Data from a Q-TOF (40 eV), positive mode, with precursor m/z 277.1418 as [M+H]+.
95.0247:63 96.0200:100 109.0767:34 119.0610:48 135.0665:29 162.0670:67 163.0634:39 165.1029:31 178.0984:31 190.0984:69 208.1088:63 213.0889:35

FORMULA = C12H16N6O2
PRECURSOR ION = C12H17N6O2+
SMILES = C(=O)(NC1CCOC1c1ccnn1CC)c1nc[nH]n1
NAME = N-[(2S,3S)-2-(1-ethyl-1H-pyrazol-5-yl)oxolan-3-yl]-1H-1,2,4-triazole-3-carboxamide
